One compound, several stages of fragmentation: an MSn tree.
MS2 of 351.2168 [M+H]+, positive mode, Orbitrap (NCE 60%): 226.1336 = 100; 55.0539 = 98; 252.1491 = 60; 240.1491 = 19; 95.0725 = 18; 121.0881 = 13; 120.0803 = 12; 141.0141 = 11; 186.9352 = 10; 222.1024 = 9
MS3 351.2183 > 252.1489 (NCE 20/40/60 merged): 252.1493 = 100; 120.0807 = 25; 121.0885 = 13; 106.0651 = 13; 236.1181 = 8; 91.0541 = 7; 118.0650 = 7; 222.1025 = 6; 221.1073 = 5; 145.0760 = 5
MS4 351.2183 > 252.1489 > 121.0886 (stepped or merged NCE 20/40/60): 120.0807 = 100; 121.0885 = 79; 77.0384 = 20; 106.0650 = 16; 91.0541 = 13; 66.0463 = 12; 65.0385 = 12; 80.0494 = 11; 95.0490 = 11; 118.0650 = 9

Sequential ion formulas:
C21H27N4O+ -(C5H9NO)-> C16H18N3+ -(C8H7N2)-> C8H11N+
{"formula": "C21H26N4O", "smiles": "Cc1ccccc1Nc1nccc(C2CCCN(C(=O)C3CCC3)C2)n1"}
